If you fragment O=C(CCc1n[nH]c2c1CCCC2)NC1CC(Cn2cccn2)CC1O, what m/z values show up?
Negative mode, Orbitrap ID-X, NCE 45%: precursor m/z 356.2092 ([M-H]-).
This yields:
mz | RA
---: | ---:
356.211 | 0.08
192.115 | 0.31
175.088 | 0.65
174.104 | 0.40
147.093 | 0.15
121.077 | 0.08
67.030 | 1.00
41.998 | 0.08
